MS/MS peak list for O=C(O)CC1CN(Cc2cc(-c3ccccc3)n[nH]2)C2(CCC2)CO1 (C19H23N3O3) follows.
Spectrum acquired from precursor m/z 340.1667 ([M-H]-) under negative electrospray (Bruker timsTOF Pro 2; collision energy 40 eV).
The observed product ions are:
peak(69.034, 66) | peak(94.064, 100) | peak(112.075, 444) | peak(140.108, 186) | peak(143.062, 216) | peak(156.069, 999) | peak(157.077, 708) | peak(184.017, 75) | peak(184.098, 621) | peak(211.105, 50) | peak(238.139, 56)
